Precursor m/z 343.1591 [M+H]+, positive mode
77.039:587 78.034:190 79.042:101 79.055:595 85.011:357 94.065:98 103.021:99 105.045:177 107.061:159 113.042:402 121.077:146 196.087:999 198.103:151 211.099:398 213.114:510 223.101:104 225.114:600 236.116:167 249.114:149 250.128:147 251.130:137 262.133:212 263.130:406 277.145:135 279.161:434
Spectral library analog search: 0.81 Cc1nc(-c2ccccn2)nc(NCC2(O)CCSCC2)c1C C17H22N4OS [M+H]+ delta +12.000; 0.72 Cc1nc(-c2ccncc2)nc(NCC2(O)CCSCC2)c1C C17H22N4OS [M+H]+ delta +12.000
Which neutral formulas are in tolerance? C10H24ClFN8S (+0.3 ppm), C13H25F2N2O4P (-0.5 ppm), C18H22N4OS (+1.1 ppm), C10H23FN6O4S (+9.6 ppm), C7H19F5N8O2 (-9.6 ppm); 54 CHNOPSFCl formulas within 10 ppm
Formula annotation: C18H22N4OS
Determine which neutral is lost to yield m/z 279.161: CH4OS
Suggested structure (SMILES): OC1(CNc2nc(-c3ccccn3)nc3c2CCC3)CCSCC1
Which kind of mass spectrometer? Bruker timsTOF Pro 2
Collision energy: 60 eV
CCS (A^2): 186.8
